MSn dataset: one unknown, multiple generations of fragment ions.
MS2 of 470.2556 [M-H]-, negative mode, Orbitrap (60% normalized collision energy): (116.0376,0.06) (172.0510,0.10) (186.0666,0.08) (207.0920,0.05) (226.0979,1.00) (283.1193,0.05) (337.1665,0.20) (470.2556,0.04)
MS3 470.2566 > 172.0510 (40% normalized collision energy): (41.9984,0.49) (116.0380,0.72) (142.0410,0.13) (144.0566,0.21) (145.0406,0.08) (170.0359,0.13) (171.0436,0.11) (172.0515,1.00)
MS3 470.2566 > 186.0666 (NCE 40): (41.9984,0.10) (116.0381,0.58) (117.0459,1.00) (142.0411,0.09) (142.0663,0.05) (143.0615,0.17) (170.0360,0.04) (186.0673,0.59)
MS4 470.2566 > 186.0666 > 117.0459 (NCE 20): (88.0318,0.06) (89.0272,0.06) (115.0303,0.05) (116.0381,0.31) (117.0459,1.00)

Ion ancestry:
C28H32N5O2- -(C19H26N2O)-> C9H6N3O-
C28H32N5O2- -(C18H24N2O)-> C10H8N3O- -(C3H3NO)-> C7H5N2-
FORMULA: C28H33N5O2
SMILES: CC1Cc2ccccc2N1C1CCN(C(=O)C2CCCN(C(=O)c3ccc4[nH]ncc4c3)C2)CC1
